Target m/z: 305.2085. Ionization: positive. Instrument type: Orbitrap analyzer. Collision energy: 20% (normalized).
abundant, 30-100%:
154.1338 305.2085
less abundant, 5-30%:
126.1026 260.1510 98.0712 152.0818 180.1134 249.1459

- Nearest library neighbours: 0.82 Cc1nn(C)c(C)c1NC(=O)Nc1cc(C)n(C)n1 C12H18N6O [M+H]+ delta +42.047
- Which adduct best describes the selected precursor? [M+H]+
- Predicted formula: C15H24N6O
- Anyone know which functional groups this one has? urea, pyrazole
- Which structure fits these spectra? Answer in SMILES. n1(C(C)CC)nc(NC(=O)Nc2c(C)nn(C)c2C)cc1C
